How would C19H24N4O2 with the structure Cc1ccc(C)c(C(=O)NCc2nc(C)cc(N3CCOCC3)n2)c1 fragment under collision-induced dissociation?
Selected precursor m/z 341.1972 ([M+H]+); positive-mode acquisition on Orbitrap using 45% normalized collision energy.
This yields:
INTENSE (above 30% of base peak): 133.065 [C9H9O+] | MODERATE (5-30%): 105.070 [C8H9+] 192.113 [C10H14N3O+] 86.060 [C4H8NO+] 323.187 [C19H23N4O+] | FAINT (below 5%): 123.080 341.197 [C19H25N4O2+]
